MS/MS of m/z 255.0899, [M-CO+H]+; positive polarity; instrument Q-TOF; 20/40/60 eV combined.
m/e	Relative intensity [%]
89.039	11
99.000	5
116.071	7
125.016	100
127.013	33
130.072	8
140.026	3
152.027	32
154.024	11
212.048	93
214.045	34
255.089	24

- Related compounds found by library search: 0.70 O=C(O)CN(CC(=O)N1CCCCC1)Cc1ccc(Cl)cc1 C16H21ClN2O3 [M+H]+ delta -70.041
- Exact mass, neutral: 282.0771
- What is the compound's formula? C13H15ClN2O3
- Peak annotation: 212.048 C10H11ClNO2+, 152.027 C8H7ClN+, 125.016 C7H6Cl+
- Enter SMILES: COC(=O)CN1CCNC(=O)C1c1ccccc1Cl
- Putative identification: methyl 2-[2-(2-chlorophenyl)-3-oxopiperazin-1-yl]acetate
